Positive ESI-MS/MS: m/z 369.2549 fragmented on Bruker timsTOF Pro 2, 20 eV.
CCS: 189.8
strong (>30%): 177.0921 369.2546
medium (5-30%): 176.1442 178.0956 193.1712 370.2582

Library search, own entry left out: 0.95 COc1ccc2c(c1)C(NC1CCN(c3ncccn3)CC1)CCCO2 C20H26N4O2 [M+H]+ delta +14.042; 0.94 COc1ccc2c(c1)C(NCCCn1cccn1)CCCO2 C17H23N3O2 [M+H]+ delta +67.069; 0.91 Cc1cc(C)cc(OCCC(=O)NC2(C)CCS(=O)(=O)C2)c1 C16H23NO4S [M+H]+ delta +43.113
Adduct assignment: [M+H]+
Which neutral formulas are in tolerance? C23H32N2O2 (+3.4 ppm), C17H37FN2O3S (-8.9 ppm), C17H37ClN2O4 (+9.3 ppm), C15H31F3N6O (-9.6 ppm); 31 CHNOPSFCl formulas within 10 ppm
Formula: C23H32N2O2
Q: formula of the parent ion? C23H33N2O2+
Structural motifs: secondary amine; tertiary amine; benzene ring
Structural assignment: C(C)(NCc1ccccc1CN(C)C(C)C)c1ccc2c(c1)OCCCO2
